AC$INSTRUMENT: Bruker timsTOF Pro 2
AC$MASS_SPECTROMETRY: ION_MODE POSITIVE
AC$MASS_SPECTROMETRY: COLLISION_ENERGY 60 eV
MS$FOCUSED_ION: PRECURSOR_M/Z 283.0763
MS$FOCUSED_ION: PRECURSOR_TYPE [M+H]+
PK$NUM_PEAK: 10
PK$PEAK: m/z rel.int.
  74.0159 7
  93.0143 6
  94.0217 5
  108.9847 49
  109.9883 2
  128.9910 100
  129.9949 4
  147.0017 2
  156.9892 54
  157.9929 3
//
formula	C12H12ClFN4O
groups	amide, benzene ring, aryl fluoride, aryl chloride
smiles	CC(C)c1nnc(NC(=O)c2c(F)cccc2Cl)[nH]1
